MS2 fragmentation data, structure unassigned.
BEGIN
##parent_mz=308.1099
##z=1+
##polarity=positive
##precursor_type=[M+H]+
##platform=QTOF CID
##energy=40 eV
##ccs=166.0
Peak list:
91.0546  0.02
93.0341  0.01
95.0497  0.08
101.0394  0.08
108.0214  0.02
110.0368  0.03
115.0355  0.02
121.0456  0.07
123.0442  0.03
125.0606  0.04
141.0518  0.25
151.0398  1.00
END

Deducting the [M+H]+ adduct from the precursor gives 308.1099 - 1.0073 = 307.1026 Da.
Formula: C16H15F2NO3, +2.0 ppm, RDBE 9 (one of 43 candidates at 10 ppm).
Fragment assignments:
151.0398 C8H7O3+, loss of C8H9F2N
141.0518 C8H7F2+, loss of C8H9NO3
123.0442 C7H7O2+, loss of C9H9F2NO
95.0497 C6H7O+, loss of C10H9F2NO2
Suggested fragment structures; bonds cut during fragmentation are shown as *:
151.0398 *C(=O)c1ccc(OC)cc1O
141.0518 *CCc1cccc(F)c1F
123.0442 *c1ccc(OC)cc1O
95.0497 *c1ccc(*)c(O)c1
In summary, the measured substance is COc1ccc(C(=O)NCCc2cccc(F)c2F)c(O)c1, of composition C16H15F2NO3.
